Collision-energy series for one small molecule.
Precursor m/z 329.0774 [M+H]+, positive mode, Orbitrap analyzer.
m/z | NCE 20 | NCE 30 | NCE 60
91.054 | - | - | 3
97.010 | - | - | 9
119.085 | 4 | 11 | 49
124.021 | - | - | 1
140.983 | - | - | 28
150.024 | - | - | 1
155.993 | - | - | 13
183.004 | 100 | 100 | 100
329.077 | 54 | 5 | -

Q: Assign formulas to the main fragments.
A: 183.004 C7H7N2S2+; 119.085 C9H11+
Q: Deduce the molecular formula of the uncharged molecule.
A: C17H16N2OS2
Q: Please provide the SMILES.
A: c1ccsc1-c1csc(NC(=O)Cc2ccc(C)cc2C)n1
